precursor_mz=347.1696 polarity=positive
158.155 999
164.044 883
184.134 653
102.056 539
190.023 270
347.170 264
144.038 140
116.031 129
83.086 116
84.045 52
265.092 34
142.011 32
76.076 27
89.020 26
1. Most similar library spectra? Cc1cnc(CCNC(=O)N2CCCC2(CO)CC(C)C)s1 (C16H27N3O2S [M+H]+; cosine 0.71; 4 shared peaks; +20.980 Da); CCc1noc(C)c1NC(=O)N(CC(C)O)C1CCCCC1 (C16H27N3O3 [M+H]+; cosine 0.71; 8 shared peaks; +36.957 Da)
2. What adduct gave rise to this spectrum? [M+H]+
3. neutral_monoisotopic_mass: 346.1617
4. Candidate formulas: C15H21F3N4O2 (+1.9 ppm), C15H30ClF2O2P (-4.8 ppm), C15H27N2O5P (-9.9 ppm); 59 CHNOPSFCl formulas within 10 ppm
5. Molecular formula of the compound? C15H21F3N4O2
6. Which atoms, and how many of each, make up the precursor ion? C15H22F3N4O2+
7. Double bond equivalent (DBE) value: 6
8. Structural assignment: c1cc(C(F)(F)F)nnc1NC(=O)N(CC(C)O)C1CCCCC1
9. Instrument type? Bruker timsTOF Pro 2
10. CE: 20/40/60 eV combined
11. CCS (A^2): 180.9
